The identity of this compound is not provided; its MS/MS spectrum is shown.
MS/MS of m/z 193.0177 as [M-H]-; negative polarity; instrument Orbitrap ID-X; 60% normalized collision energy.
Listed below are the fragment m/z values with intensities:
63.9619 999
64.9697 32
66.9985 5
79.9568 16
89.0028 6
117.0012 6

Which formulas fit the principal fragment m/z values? 64.9697 HO2S-; 63.9619 O2S-. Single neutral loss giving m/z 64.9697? C6H8O3. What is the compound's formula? C6H10O5S. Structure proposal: COC1(C(=O)O)CCS(=O)(=O)C1.
